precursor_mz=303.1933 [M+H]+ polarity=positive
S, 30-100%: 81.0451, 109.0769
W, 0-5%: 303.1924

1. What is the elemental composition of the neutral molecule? C15H22N6O
2. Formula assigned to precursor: C15H23N6O+
3. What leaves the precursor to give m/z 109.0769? C9H14N4O
4. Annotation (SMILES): CCn1cc(CN2CCN(c3cncc(OC)n3)CC2)cn1
5. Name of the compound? 2-{4-[(1-ethyl-1H-pyrazol-4-yl)methyl]piperazin-1-yl}-6-methoxypyrazine
6. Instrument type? Bruker timsTOF Pro 2
7. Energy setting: stepped 20/40/60 eV
8. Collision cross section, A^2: 176.8
